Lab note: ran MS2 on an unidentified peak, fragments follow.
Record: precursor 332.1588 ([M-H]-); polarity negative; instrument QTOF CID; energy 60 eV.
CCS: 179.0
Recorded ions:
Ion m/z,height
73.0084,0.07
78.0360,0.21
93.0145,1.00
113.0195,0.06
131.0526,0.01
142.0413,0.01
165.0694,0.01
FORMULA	C18H21F2N3O
SMILES	CC(C)C(NC(=O)N(C)Cc1ccncc1)c1ccc(F)cc1F
